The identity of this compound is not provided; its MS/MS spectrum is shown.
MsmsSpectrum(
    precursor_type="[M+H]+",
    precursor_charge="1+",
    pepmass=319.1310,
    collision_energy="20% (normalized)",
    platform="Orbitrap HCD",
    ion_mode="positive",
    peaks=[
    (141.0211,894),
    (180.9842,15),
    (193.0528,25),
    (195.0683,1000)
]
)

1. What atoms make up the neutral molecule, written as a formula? C16H19ClN4O
2. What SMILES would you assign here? CCc1cnc(OC2CCN(c3ncccc3Cl)CC2)nc1
